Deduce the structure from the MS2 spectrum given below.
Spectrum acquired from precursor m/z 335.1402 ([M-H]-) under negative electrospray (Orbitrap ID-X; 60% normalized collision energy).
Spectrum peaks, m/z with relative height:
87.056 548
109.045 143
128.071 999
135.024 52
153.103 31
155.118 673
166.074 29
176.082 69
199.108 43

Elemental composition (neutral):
C17H21FN2O4
Which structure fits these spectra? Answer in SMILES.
CN(CC(=O)N1CCCC(C(=O)O)C1)C(=O)Cc1ccccc1F
